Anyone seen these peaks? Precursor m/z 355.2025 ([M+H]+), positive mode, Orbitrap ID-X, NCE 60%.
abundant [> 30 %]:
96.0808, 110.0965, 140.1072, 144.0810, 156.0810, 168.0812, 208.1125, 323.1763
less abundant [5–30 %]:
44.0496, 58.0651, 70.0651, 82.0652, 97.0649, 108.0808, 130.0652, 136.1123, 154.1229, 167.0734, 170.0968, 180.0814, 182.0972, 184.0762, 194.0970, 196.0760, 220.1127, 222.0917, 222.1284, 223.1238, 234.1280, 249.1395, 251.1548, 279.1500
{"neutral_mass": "354.1943", "precursor_ion": "C21H27N2O3+", "fragments": "168.0812 C12H10N+; 140.1072 C8H14NO+; 96.0808 C6H10N+", "formula": "C21H26N2O3", "rdbe": "10", "class": "Alkaloids and derivatives > Aspidospermatan-type alkaloids", "np_class": "Alkaloids / Tryptophan alkaloids", "groups": "ester, alcohol, methoxy, tertiary amine, aniline nitrogen, benzene ring, piperidine", "name": "Minovincinine", "smiles": "O=C(OC)C1=C2Nc3ccccc3C23CCN2CCCC(C(C)O)(C1)C23"}
